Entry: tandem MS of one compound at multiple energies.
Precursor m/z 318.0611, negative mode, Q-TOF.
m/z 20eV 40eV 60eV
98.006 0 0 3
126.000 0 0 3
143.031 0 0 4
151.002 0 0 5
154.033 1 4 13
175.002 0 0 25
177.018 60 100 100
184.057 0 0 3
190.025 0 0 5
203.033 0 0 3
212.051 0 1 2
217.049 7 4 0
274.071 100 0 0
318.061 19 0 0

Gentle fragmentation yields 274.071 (C15H13FNOS-) as the main ion, while stronger fragmentation makes 177.018 (C10H6FS-) the main ion.
How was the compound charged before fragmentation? [M-H]-
Candidate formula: C16H14FNO3S
Tentative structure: c1(-c2ccc(C(=O)N3CCCC3C(=O)O)s2)cccc(F)c1
